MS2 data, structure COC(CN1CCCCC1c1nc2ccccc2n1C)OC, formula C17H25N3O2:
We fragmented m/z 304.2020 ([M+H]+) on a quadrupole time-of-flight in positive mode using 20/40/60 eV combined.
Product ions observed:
172.1338  100
98.0969  17
140.1074  17
133.0765  9
88.0762  5
272.1761  5
75.0446  2
